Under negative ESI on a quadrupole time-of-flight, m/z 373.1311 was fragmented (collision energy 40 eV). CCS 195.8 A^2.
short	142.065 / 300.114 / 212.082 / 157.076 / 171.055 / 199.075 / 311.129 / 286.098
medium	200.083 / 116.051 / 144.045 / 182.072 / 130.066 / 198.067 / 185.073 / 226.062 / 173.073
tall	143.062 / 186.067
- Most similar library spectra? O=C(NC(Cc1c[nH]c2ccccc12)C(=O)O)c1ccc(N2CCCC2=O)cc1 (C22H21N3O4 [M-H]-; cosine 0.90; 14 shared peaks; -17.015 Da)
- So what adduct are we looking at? [M-H]-
- Exact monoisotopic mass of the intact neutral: 374.1379
- Candidate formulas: C14H23F4N2O3P (+0.4 ppm), C21H18N4O3 (+1.3 ppm), C9H15F5N10O (+8.9 ppm); 107 CHNOPSFCl formulas within 10 ppm
- What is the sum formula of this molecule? C21H18N4O3
- Which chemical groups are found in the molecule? carboxylic acid; amide; benzene ring; indole; pyrazole
- Identify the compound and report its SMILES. O=C(NC(Cc1c[nH]c2ccccc12)C(=O)O)c1ccc(-n2cccn2)cc1
